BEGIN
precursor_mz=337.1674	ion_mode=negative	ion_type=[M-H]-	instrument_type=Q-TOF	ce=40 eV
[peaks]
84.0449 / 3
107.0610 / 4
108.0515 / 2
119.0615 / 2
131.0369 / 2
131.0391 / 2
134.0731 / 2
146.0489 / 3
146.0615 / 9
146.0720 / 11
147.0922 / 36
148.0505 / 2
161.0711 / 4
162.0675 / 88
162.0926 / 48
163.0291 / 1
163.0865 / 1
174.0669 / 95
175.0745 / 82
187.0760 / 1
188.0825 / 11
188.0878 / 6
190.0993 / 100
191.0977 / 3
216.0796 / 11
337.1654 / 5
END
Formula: C19H22N4O2
Smiles: Cc1nc2cc(O)nn2c(C)c1CCC(=O)NC(C)c1ccccc1
Name: 3-{2-hydroxy-5,7-dimethylpyrazolo[1,5-a]pyrimidin-6-yl}-N-(1-phenylethyl)propanamide
